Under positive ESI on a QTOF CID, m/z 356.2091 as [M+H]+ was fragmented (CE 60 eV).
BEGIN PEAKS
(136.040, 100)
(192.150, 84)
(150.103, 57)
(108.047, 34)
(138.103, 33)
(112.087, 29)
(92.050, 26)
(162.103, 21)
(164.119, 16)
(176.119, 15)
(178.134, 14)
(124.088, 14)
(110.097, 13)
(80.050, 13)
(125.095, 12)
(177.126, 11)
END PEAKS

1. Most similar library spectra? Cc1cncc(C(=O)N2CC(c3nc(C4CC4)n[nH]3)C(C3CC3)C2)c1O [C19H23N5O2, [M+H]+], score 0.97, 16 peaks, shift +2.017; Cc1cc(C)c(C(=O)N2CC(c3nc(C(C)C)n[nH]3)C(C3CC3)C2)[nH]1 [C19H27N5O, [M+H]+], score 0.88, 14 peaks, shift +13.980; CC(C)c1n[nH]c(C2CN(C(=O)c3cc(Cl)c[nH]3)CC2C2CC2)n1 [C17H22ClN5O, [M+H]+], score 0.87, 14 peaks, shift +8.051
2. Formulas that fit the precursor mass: C19H25N5O2 (+2.8 ppm), C15H30FNO7 (+3.4 ppm), C18H29NO6 (+6.6 ppm), C16H29N5O2S (-6.7 ppm), C24H25N3 (-8.5 ppm); 33 CHNOPSFCl formulas within 10 ppm
3. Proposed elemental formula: C19H25N5O2
4. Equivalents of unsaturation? 10
5. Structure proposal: Cc1cncc(C(=O)N2CC(c3nc(C(C)C)n[nH]3)C(C3CC3)C2)c1O
